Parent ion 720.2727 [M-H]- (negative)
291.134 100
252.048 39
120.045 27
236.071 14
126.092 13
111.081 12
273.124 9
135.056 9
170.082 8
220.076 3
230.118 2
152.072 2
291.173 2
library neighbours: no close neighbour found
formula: C41H43N3O7S
class: Azoles / Oxazoles
smiles: c1(SCC2CC(c3ccc(CO)cc3)OC(c3ccc(NC(=O)CCCCCCC(=O)NO)cc3)O2)nc(-c2ccccc2)c(-c2ccccc2)o1
name: Tubacin
instrument: Orbitrap ID-X
collision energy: NCE 30%
